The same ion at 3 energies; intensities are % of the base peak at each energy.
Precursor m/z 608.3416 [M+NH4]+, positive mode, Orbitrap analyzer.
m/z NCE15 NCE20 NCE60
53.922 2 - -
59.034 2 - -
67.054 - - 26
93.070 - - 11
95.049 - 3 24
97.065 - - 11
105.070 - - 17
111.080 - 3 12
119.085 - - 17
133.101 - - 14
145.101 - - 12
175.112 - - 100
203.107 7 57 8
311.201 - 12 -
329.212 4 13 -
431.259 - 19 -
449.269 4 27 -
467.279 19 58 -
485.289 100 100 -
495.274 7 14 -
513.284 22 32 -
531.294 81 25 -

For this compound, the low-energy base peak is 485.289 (C29H41O6+) and the high-energy base peak is 175.112 (C12H15O+).
Question: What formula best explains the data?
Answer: C32H46O10
Question: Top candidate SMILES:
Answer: CC(=O)OC(C)(C)C=CC(=O)C(C)(O)C1C(O)CC2(C)C3CC=C(C(C)(C)C(=O)O)C(CC(=O)O)C3(C)C(=O)CC12C
